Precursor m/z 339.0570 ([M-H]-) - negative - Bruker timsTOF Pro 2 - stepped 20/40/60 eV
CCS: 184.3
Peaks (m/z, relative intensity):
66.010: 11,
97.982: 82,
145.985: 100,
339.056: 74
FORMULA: C11H15F3N4OS2
PRECURSOR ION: C11H14F3N4OS2-
FRAGMENTS: 145.985 C3H4N3S2-, 97.982 C2N3S-
GROUPS: urea; thioether; trifluoromethyl
SMILES: C(=O)(Nc1nc(SC)ns1)NC1CCCC(C(F)(F)F)C1
